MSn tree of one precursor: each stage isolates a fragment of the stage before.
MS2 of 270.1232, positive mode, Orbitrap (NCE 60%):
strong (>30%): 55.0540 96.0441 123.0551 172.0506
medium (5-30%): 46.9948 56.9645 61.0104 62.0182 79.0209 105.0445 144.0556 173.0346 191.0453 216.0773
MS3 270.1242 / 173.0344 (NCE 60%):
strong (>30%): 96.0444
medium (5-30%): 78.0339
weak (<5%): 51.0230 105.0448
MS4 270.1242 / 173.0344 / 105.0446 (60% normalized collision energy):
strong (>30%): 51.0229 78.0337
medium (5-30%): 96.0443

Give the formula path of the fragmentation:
C15H16N3O2+, minus C6H11N gives C9H5N2O2+
ADDUCT: [M+H-H2O]+
FORMULA: C15H17N3O3
SMILES: c1ccc2ncc(C(=O)N(CCO)C3CCC3)c(=O)n2c1
